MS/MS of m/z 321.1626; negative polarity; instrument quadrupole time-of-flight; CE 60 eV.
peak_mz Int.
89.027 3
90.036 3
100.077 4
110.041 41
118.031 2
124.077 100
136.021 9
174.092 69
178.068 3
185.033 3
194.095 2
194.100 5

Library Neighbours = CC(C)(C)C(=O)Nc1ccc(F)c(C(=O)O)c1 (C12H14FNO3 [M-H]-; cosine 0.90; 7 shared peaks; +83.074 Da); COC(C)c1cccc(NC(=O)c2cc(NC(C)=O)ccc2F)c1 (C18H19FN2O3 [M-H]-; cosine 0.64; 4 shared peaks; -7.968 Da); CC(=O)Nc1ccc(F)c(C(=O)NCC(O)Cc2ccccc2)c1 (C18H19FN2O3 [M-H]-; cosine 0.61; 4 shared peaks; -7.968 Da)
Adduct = [M-H]-
Neutral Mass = 322.1693
Formula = C17H23FN2O3
Fragments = 194.100 C11H13FNO-, 178.068 C10H9FNO-, 174.092 C11H12NO-, 136.021 C7H3FNO-, 110.041 C6H5FN-, 100.077 C5H10NO-, 89.027 C6H3N-
Smiles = Fc1ccc(NC(=O)C(C)(C)C)cc1C(=O)NC1CCCOC1
Name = 5-(2,2-dimethylpropanamido)-2-fluoro-N-(oxan-3-yl)benzamide
